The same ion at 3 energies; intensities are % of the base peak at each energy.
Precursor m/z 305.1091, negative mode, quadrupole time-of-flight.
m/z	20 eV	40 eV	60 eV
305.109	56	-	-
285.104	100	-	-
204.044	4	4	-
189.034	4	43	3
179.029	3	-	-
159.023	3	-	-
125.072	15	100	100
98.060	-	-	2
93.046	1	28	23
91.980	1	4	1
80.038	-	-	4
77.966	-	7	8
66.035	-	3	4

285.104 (C11H17N4O3S-) dominates at low energy and 125.072 (C6H9N2O-) at high energy.
Q: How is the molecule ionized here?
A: [M-H]-
Q: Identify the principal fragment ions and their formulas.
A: 285.104 C11H17N4O3S-, 189.034 C6H9N2O3S-, 125.072 C6H9N2O-, 93.046 C5H5N2-
Q: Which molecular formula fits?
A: C11H19FN4O3S
Q: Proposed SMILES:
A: COCCn1cc(S(=O)(=O)NCC2CC(F)CN2)cn1
